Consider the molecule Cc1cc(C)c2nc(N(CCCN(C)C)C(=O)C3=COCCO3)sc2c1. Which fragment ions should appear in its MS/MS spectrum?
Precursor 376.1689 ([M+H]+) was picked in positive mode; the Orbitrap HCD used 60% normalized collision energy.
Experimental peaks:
strong (>30%): 113.023 86.096
medium (5-30%): 219.095 191.063 58.065
weak (<5%): 84.080
